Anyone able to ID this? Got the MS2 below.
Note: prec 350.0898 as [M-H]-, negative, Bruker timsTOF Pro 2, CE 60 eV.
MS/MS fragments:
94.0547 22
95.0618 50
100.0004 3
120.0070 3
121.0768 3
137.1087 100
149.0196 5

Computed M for [M-H]-: 350.0898 + 1.0073 = 351.0971
Elemental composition C12H16F3N5O2S (-1.7 ppm, RDBE 6), picked from 91 formulas within 10 ppm.
Annotated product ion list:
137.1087 C8H13N2-, loss of C4H2F3N3O2S
120.0070 C4HF3N-, loss of C8H14N4O2S
95.0618 C5H7N2-, loss of C7H8F3N3O2S
For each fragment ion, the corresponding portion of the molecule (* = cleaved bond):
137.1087 *c1c(C)nn(C(C)C)c1C
95.0618 *c1c(C)nn(*)c1C
Structure: Cc1nn(C(C)C)c(C)c1S(=O)(=O)Nc1cc(C(F)(F)F)n[nH]1 (C12H16F3N5O2S).
